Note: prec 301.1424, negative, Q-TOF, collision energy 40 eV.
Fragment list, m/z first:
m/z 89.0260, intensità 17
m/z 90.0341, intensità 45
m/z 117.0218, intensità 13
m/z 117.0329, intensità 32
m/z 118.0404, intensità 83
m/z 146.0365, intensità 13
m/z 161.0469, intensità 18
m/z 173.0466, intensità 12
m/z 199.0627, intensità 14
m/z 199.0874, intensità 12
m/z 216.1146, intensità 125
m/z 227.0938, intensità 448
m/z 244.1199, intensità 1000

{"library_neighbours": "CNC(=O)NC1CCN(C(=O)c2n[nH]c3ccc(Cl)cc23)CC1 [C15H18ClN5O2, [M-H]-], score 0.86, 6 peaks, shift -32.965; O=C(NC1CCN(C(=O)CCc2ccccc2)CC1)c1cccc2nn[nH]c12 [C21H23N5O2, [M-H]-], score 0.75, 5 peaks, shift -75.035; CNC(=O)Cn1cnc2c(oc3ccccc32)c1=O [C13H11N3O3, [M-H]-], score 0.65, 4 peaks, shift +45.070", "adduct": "[M-H]-", "formula": "C14H18N6O2", "smiles": "CNC(=O)NC1CCN(C(=O)c2cccc3nn[nH]c23)CC1"}
